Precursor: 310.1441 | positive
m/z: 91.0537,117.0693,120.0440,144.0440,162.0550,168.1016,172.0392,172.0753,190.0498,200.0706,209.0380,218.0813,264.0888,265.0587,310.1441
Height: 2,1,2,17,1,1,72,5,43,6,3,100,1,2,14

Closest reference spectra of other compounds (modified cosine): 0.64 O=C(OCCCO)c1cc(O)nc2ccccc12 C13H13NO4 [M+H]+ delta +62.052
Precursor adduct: [M+H]+
Exact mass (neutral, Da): 309.1365
Neutral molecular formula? C19H19NO3
Can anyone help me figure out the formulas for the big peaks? 218.0813 C12H12NO3+; 190.0498 C10H8NO3+; 172.0392 C10H6NO2+
In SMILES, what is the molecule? CCOc1ccccc1N1C(=O)C2C3C=CC(C4CC34)C2C1=O
Instrument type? Orbitrap ID-X
Collision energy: NCE 20/30/60 merged
